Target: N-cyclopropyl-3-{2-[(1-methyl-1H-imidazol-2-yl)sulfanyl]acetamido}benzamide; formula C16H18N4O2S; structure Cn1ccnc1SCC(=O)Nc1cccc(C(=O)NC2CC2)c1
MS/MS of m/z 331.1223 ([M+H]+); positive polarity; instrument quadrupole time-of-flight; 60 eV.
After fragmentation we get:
productMz: [127.0332, 83.0607, 95.0612, 82.0532, 113.0172, 104.0500, 132.0453, 92.0502, 71.9907, 114.0254, 115.0329, 81.0446]
I: [100, 51, 48, 44, 40, 35, 28, 24, 23, 21, 17, 12]
ion: ["C5H7N2S+", "C4H7N2+", null, "C4H6N2+", "C4H5N2S+", "C7H6N+", "C8H6NO+", "C6H6N+", "C2H2NS+", "C4H6N2S+", "C4H7N2S+", "C4H5N2+"]
CCS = 176.4
